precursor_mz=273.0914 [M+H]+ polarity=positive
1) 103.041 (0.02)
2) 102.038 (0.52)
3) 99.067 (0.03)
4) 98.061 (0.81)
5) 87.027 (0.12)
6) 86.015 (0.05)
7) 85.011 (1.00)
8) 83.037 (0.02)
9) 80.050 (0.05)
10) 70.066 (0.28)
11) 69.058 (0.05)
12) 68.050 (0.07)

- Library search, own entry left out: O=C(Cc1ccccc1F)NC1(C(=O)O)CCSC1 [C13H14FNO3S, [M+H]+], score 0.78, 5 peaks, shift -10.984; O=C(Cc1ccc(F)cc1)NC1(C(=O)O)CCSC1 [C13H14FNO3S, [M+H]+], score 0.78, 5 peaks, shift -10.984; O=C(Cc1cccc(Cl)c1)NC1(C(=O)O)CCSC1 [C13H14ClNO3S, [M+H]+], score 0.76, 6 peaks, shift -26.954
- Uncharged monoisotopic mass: 272.0831
- Suggest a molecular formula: C11H16N2O4S
- Identify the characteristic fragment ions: 70.066 = pyrrolinium (proline/pyrrolidine immonium)
- Proposed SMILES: CN1CC(C(=O)NC2(C(=O)O)CCSC2)CC1=O
- What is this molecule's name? 3-(1-methyl-5-oxopyrrolidine-3-amido)thiolane-3-carboxylic acid
- Instrument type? Bruker timsTOF Pro 2
- Collision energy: 60 eV
- Collision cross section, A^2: 163.4
